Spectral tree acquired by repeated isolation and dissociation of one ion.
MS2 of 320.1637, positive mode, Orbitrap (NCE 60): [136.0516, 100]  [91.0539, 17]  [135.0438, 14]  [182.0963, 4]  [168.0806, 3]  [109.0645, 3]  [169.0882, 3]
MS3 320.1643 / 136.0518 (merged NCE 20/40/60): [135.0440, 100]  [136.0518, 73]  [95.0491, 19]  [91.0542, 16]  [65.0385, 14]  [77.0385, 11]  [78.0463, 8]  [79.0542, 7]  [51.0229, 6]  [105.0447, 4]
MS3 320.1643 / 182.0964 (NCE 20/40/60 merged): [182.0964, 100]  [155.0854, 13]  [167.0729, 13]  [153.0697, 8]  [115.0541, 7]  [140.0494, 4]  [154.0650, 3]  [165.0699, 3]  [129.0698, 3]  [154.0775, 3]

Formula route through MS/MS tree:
C21H22NO2+, minus C13H14N gives C8H8O2+
C21H22NO2+, minus C8H10O2 gives C13H12N+
- Precursor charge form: [M+H]+
- Composition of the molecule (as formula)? C21H21NO2
- What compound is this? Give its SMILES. COc1cccc(CNc2ccc3c4c(cccc24)CC3)c1OC
